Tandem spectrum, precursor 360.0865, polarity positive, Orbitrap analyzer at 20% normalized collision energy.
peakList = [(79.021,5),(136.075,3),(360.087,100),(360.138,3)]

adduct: [M+Na]+
candidate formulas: C13H17F2NO7 (-0.1 ppm), C17H12FN5O2 (-0.7 ppm), C8H18ClF2N5O5 (+2.5 ppm), C13H21Cl2N3O3 (+3.8 ppm), C8H21ClFN5O4S (-4.2 ppm); 38 CHNOPSFCl formulas within 5 ppm
formula: C17H12FN5O2
smiles: Cc1ccc(-c2nnc(Cc3nc(-c4ccccn4)no3)o2)cc1F
name: 2-(5-{[5-(3-fluoro-4-methylphenyl)-1,3,4-oxadiazol-2-yl]methyl}-1,2,4-oxadiazol-3-yl)pyridine
